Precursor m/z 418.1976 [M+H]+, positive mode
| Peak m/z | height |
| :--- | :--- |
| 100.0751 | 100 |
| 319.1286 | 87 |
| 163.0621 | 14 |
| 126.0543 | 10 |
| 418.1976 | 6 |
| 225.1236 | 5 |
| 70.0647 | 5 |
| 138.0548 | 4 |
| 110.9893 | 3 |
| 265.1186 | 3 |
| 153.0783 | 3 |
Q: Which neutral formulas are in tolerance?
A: C21H27N3O6 (+0.8 ppm), C16H30F3N3O4S (-1.4 ppm), C14H30ClF2N7OS (+3.4 ppm), C19H32FN3O2S2 (-4.0 ppm); 54 CHNOPSFCl formulas within 5 ppm
Q: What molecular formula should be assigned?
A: C21H27N3O6
Q: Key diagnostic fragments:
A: 100.0751 = methylene-morpholinium
Q: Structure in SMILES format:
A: O=C(Cn1cc(OC)c(=O)cc1CN1CCOCC1)Nc1ccc(OC)c(OC)c1
Q: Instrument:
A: Orbitrap ID-X
Q: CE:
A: NCE 45
